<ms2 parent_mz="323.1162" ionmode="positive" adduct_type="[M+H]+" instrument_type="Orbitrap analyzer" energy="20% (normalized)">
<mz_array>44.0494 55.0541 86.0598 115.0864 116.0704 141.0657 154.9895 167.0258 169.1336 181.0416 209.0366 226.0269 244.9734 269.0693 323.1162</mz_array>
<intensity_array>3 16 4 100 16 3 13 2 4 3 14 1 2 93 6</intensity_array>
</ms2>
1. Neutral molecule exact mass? 322.1084
2. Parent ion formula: C16H20ClN2O3+
3. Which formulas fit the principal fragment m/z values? 269.0693 C12H14ClN2O3+; 209.0366 C11H10ClO2+; 154.9895 C7H4ClO2+; 115.0864 C5H11N2O+; 55.0541 C4H7+
4. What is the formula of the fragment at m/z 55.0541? C4H7+
5. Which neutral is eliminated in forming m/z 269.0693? C4H6
6. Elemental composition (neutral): C16H19ClN2O3
7. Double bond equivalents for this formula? 8
8. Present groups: amide; benzene ring; aryl chloride
9. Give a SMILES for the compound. CNC(=O)C1CN(C(=O)c2c(Cl)cccc2OCC2CC2)C1
